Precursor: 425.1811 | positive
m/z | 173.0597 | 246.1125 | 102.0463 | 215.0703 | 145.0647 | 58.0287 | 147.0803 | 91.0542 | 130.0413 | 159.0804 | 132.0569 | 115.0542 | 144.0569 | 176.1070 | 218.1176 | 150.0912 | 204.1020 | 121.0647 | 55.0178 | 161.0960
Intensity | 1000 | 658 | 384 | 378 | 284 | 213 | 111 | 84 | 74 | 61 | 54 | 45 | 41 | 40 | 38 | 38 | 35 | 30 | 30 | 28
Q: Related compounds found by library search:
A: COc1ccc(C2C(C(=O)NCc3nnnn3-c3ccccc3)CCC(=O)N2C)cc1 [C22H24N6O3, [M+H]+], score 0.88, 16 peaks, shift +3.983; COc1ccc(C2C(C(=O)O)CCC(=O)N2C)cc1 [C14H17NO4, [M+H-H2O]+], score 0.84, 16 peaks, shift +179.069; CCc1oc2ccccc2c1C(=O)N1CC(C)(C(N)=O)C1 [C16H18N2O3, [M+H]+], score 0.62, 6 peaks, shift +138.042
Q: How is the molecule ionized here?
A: [M+H]+
Q: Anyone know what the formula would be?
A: C22H24N4O5
Q: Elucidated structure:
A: C1(=O)CCC(C(=O)Nc2cccc(C(=O)NC(N)=O)c2)C(c2ccc(OC)cc2)N1C
Q: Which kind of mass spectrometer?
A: Orbitrap ID-X, MSn scans merged into one pseudo-MS2
Q: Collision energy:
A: stepped or merged NCE 15/20/40/60
